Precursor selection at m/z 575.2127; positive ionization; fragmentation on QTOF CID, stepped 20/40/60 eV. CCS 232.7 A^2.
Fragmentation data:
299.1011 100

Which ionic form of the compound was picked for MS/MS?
[2M+Na]+
Assigned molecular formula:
C14H16N2O4
Precursor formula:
C28H32N4NaO8+
Formula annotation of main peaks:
299.1011 C14H16N2NaO4+
